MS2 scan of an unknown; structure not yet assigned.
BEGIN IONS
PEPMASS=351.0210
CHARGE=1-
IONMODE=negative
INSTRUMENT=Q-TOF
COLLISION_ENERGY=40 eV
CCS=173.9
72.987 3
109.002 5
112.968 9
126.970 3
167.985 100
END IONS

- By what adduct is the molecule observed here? [M-H]-
- Top-ranked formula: C11H11F3N4O2S2
- Name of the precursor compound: 1-[3-hydroxy-1-(thiophen-2-yl)propyl]-3-[5-(trifluoromethyl)-1,3,4-thiadiazol-2-yl]urea
- Putative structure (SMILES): O=C(Nc1nnc(C(F)(F)F)s1)NC(CCO)c1cccs1
